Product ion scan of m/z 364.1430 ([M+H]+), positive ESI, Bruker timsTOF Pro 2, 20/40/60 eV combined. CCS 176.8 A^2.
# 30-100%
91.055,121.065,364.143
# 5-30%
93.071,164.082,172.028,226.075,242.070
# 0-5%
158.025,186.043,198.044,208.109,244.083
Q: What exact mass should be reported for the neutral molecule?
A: 363.1350
Q: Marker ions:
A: 91.055 = benzyl/tropylium
Q: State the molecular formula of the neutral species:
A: C18H22ClN3O3
Q: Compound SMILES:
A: COc1ccccc1COC1CCN(c2cnn(C)c(=O)c2Cl)CC1
